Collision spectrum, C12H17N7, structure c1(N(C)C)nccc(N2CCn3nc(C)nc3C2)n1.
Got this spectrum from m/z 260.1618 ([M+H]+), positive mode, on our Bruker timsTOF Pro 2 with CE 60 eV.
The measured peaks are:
- tall: 95.061 [C5H7N2+]; 122.072 [C6H8N3+]
- medium: 79.030 [C4H3N2+]; 80.037 [C4H4N2+]; 81.045 [C4H5N2+]; 107.048 [C5H5N3+]; 120.056 [C6H6N3+]; 151.098 [C7H11N4+]
- short: 69.046; 71.061; 93.045 [C5H5N2+]; 94.053 [C5H6N2+]; 97.077; 106.041 [C5H4N3+]; 121.064 [C6H7N3+]; 134.072 [C7H8N3+]; 147.067 [C7H7N4+]; 149.083 [C7H9N4+]; 161.083 [C8H9N4+]
